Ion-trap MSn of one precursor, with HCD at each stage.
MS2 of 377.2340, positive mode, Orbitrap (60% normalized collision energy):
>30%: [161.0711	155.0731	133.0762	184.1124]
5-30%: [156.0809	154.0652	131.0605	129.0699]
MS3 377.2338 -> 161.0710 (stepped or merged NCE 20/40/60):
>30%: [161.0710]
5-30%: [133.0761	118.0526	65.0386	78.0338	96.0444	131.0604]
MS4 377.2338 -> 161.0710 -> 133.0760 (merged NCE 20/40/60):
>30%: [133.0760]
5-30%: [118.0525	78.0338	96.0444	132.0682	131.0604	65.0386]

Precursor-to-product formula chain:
C23H29N4O+ -(C14H20N2)-> C9H9N2O+ -(CO)-> C8H9N2+
- Identify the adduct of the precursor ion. [M+H]+
- Which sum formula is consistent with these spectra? C23H28N4O
- Give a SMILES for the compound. CCc1cccc2c(C3CCN(c4ncccc4C(=O)N(C)C)CC3)c[nH]c12
